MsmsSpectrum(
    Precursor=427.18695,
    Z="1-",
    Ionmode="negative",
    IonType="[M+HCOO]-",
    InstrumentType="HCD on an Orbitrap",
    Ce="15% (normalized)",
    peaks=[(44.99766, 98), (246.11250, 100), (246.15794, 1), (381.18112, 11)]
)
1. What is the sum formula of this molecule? C22H26N2O4
2. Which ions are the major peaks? 381.18112 C22H25N2O4-, 246.11250 C14H16NO3-
3. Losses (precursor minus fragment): CH2O2 (formic acid from the adduct) to 381.18112
4. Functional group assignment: amide; lactam; methoxy; benzene ring
5. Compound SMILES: CCCOc1ccc(CNC(=O)C2CC(=O)N(c3ccc(OC)cc3)C2)cc1
